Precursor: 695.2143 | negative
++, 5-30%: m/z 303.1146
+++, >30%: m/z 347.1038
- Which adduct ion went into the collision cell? [2M-H]-
- Which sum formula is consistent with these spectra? C20H16N2O4
- Annotated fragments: 347.1038 C20H15N2O4-, 303.1146 C19H15N2O2-
- Structure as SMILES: O=C(Cc1c[nH]c2ccccc12)NCc1c(C(=O)O)oc2ccccc12
- Give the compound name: 3-{[2-(1H-indol-3-yl)acetamido]methyl}-1-benzofuran-2-carboxylic acid
- MS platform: Bruker timsTOF Pro 2
- Collision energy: 20 eV
- CCS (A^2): 251.3
